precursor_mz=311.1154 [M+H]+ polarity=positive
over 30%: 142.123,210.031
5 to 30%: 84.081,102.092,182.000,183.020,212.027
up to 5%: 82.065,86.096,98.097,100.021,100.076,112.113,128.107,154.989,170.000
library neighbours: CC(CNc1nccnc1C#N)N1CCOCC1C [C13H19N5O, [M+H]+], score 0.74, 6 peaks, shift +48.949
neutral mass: 310.1075
candidate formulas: C11H17F3N4OS (+2.0 ppm), C14H11FN8 (-3.1 ppm), C16H22O2S2 (+6.5 ppm), C21H14N2O (-8.0 ppm), C11H23ClN4S2 (+9.2 ppm); 46 CHNOPSFCl formulas within 10 ppm
formula: C11H17F3N4OS
smiles: CC(CNc1nnc(C(F)(F)F)s1)N1CCOCC1C
name: N-[2-(3-methylmorpholin-4-yl)propyl]-5-(trifluoromethyl)-1,3,4-thiadiazol-2-amine
instrument: Bruker timsTOF Pro 2
collision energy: 40 eV
ccs: 163.2
